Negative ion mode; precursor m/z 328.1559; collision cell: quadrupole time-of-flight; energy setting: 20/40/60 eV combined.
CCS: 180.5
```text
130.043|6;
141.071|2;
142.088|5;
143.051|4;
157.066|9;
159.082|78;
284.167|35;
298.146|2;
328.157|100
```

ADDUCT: [M-H]-
FORMULA: C19H23NO4
NEUTRAL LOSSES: CO2 (carbon dioxide) to 284.167
SMILES: CC1CN(C(=O)C2CC23CCOc2ccccc23)CC1(C)C(=O)O
